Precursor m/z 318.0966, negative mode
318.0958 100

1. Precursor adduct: [M-H]-
2. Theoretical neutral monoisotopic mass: 319.1045
3. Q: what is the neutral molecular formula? C15H12F3N5
4. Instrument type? Orbitrap ID-X
5. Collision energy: NCE 20
